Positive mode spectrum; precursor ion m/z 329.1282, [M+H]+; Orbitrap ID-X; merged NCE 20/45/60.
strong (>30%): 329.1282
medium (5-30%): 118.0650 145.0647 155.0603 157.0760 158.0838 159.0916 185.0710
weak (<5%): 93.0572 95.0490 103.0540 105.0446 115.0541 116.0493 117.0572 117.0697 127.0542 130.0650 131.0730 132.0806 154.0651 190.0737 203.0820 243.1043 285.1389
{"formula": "C21H16N2O2", "groups": "ester, benzene ring, pyrazole", "smiles": "Cc1c(C(=O)Oc2cccc3ccccc23)cnn1-c1ccccc1"}
